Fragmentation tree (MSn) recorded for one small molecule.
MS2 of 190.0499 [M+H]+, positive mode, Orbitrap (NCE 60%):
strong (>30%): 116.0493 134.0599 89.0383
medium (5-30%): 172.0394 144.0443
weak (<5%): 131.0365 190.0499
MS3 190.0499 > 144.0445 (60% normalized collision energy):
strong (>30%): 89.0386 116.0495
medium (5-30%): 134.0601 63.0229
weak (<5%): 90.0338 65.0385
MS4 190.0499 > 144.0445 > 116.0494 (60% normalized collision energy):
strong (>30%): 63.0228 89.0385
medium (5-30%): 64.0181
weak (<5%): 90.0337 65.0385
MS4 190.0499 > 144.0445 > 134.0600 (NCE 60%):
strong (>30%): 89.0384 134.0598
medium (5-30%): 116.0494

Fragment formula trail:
C10H8NO3+ -(CH2O2)-> C9H6NO+ -(CO)-> C8H6N+
Formula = C10H7NO3
Smiles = O=C(O)c1ccc2cccnc2c1O
